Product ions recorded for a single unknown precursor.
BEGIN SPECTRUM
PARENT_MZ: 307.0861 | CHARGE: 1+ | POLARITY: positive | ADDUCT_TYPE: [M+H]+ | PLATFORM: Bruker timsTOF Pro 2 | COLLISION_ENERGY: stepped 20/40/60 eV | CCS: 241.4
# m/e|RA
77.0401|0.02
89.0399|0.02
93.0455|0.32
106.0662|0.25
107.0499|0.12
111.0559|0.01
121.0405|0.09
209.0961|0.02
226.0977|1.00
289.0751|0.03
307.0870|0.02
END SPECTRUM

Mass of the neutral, [M+H]+ basis: 307.0861 - 1.0073 = 306.0788 Da
Of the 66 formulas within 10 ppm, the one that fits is C13H14N4O3S (+0.5 ppm, RDBE 9).
Annotated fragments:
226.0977 C13H12N3O+, loss of H3NO2S
121.0405 C6H5N2O+, loss of C7H10N2O2S
106.0662 C7H8N+, loss of C6H7N3O3S
93.0455 C5H5N2+, loss of C8H10N2O3S
These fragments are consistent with 5-methyl-N-[4-(sulfamoylmethyl)phenyl]pyrazine-2-carboxamide, C13H14N4O3S (Cc1cnc(C(=O)Nc2ccc(CS(N)(=O)=O)cc2)cn1).
